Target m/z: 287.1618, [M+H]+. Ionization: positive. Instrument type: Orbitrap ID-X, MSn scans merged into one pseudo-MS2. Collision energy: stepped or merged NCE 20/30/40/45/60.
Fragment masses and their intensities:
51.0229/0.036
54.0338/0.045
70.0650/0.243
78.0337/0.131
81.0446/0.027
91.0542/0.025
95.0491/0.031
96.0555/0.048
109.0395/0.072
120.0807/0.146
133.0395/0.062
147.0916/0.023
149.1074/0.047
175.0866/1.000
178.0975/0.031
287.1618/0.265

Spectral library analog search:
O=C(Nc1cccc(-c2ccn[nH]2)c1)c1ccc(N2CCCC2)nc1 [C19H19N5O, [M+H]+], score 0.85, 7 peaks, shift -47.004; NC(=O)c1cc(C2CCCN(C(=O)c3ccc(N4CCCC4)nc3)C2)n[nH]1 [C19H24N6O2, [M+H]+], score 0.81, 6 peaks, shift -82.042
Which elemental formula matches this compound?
C14H18N6O
Peak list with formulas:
175.0866 C10H11N2O+, 149.1074 C9H13N2+, 133.0395 C7H5N2O+, 96.0555 C4H6N3+, 78.0337 C5H4N+, 70.0650 C4H8N+, 54.0338 C3H4N+, 51.0229 C4H3+
Substructures:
amide; pyridine; pyrrolidine
Structure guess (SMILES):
n1(C)ncc(CNC(=O)c2ccc(N3CCCC3)nc2)n1
